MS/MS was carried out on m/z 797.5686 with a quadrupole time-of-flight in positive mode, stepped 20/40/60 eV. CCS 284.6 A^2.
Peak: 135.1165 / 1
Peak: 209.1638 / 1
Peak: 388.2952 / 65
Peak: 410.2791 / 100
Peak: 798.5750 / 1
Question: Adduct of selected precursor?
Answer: [2M+Na]+
Question: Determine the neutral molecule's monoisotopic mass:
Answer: 387.2886
Question: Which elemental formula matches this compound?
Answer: C23H37N3O2
Question: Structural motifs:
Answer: amide, tertiary amine, piperidine, pyrrolidine
Question: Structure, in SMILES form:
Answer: O=C(CN1CCC(CC(=O)N2CCCC2)CC1)NC1C2CC3CC(C2)CC1C3
Question: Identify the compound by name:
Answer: N-(adamantan-2-yl)-2-{4-[2-oxo-2-(pyrrolidin-1-yl)ethyl]piperidin-1-yl}acetamide
